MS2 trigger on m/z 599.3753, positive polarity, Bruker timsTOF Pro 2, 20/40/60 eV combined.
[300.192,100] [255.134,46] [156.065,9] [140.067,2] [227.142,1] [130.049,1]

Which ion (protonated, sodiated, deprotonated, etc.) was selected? [2M+H]+. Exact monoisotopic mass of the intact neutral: 299.1845. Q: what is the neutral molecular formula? C14H25N3O4. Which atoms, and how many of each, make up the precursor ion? C28H51N6O8+. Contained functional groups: carboxylic acid; amide; lactam; tertiary amine. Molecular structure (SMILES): CC(C)N1CC(C(=O)N(CCN(C)C)CC(=O)O)CC1=O.
